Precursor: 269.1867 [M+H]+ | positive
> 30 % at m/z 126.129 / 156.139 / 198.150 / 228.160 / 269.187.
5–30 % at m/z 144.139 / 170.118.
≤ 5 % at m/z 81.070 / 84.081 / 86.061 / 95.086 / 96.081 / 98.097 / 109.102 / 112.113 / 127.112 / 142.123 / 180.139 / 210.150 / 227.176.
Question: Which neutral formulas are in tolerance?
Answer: C14H24N2O3 (+2.7 ppm), C9H25ClN6O (+5.9 ppm), C7H21FN8O2 (+8.5 ppm), C14H27ClF2 (+9.3 ppm); 10 CHNOPSFCl formulas within 10 ppm
Question: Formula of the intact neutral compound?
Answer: C14H24N2O3
Question: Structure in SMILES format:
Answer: CCCC1(CO)CCN(C(=O)C2CN(C(C)=O)C2)C1
Question: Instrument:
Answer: Bruker timsTOF Pro 2
Question: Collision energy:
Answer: stepped 20/40/60 eV
Question: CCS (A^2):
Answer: 170.6
